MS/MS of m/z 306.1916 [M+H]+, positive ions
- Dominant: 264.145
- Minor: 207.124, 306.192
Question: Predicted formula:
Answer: C15H23N5O2
Question: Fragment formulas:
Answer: 264.145 C12H18N5O2+
Question: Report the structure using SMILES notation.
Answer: CC(C)n1c(N2CCCCC2)nc2c1c(=O)n(C)c(=O)n2C
Question: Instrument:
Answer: Orbitrap ID-X
Question: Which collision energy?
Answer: NCE 30%
